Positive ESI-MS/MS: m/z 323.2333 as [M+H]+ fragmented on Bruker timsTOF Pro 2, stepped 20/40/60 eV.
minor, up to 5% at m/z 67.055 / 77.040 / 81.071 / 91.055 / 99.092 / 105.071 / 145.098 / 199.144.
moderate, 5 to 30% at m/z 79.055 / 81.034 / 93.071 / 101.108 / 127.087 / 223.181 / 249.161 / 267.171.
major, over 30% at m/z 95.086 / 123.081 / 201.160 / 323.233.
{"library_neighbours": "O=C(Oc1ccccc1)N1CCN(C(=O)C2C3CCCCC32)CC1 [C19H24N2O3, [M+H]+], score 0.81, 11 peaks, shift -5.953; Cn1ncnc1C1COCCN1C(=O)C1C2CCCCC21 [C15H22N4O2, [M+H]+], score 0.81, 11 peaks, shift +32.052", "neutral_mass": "322.2256", "formula": "C18H30N2O3", "rdbe": "5", "smiles": "CC(C)COC(=O)N1CCCN(C(=O)C2C3CCCCC32)CC1"}
